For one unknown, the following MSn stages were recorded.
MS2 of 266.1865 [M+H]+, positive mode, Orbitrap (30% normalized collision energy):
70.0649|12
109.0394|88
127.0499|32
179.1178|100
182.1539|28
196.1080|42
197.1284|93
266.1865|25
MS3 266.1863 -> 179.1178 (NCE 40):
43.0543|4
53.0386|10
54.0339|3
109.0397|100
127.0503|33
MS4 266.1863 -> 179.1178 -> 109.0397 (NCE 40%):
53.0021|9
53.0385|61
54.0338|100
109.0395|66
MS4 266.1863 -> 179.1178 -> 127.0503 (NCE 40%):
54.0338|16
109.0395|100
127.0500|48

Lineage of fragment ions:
C14H24N3O2+ -(C4H9NO)-> C10H15N2O+ -(C5H10)-> C5H5N2O+
Proposed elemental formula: C14H23N3O2
Structure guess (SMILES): CCC(CC)n1nc(C(=O)N2CC(C)(O)C2)cc1C
